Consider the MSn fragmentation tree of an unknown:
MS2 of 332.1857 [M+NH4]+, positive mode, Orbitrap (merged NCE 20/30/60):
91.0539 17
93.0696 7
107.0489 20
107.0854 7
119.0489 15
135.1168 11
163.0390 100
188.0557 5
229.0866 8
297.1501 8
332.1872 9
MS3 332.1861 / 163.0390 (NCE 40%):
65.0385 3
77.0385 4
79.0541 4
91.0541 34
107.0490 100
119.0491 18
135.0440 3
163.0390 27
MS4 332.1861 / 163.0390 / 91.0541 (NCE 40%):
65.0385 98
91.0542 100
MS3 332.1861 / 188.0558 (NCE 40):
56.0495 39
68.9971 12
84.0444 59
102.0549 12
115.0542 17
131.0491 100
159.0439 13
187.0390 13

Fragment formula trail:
C19H26NO4+, minus C10H19NO gives C9H7O3+
1. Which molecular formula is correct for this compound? C19H22O4
2. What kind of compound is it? Prenol lipids / Terpene lactones
3. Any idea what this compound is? Anisocoumarin h
4. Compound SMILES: CC(C)=CC(O)CC(C)=CCOc1ccc2ccc(=O)oc2c1
5. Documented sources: Zanthoxylum schinifolium, Baccharis darwinii and others
